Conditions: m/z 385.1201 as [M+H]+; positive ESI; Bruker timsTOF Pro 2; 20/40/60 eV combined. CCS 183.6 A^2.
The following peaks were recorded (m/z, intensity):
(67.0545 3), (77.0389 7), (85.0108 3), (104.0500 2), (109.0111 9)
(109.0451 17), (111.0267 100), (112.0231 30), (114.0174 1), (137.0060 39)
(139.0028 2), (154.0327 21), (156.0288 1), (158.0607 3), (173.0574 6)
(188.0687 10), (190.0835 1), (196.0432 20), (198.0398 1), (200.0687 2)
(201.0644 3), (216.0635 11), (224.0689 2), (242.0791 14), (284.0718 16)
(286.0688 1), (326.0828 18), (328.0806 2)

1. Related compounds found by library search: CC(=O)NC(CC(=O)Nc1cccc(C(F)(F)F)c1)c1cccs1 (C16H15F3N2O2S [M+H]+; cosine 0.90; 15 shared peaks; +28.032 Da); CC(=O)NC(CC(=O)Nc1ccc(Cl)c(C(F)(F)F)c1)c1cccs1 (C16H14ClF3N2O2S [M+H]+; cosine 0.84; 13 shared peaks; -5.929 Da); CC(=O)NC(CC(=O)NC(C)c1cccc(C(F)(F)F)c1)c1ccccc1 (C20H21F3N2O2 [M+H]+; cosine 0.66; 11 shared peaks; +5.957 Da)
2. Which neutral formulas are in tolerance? C15H27Cl2N2O3P (-2.1 ppm), C18H19F3N2O2S (+2.3 ppm), C12H24N4O6S2 (-2.4 ppm), C23H17ClN4 (-3.5 ppm); 161 CHNOPSFCl formulas within 10 ppm
3. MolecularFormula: C18H19F3N2O2S
4. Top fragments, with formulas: 326.0828 C16H15F3NOS+; 242.0791 C12H11F3NO+; 216.0635 C10H9F3NO+; 196.0432 C9H10NO2S+; 188.0687 C9H9F3N+; 154.0327 C7H8NOS+; 137.0060 C7H5OS+; 111.0267 C6H7S+
5. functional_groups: amide; benzene ring; thiophene; trifluoromethyl
6. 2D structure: CC(=O)NC(CC(=O)Nc1cccc(CCC(F)(F)F)c1)c1cccs1
7. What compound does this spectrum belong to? 3-acetamido-3-(thiophen-2-yl)-N-[3-(3,3,3-trifluoropropyl)phenyl]propanamide
